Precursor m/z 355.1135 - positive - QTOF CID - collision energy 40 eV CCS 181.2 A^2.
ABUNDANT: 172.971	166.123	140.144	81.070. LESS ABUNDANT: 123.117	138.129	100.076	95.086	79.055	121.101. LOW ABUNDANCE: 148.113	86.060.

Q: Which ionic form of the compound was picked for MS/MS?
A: [M+H]+
Q: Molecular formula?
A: C15H23BrN4O
Q: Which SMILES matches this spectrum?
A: Cn1cc(Br)c(CNC(=O)N2CCC(C3CCCC3)C2)n1
